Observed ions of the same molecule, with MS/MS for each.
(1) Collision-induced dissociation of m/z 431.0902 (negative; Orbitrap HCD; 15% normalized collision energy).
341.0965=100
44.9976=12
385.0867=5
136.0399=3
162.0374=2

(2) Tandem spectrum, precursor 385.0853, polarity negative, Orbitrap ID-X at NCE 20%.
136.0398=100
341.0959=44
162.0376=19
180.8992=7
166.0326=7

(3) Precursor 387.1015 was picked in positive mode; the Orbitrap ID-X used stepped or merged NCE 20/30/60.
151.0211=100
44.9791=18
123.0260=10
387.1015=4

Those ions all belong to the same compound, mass 386.0920 from 431.0902 as [M+HCOO]-; 386.0926 from 385.0853 as [M-H]-; 386.0942 from 387.1015 as [M+H]+.
{"formula": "C19H18N2O5S", "fragments": "from the [M-H]- precursor, 341.0959 C18H17N2O3S-; 166.0326 C8H8NOS-; 162.0376 C9H8NS-; 136.0398 C7H6NO2-", "smiles": "CSc1ccccc1C(=O)NCC1CN(c2ccc3c(c2)OCO3)C(=O)O1"}
